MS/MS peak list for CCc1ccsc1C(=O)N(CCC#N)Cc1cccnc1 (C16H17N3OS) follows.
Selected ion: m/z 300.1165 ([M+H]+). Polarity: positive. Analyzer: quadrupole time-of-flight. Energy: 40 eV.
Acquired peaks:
+++ >30%: 92.0495 / 139.0216 | ++ 5-30%: 97.0103 / 111.0265 | + <5%: 65.0385 / 77.0385 / 94.0652 / 121.0113
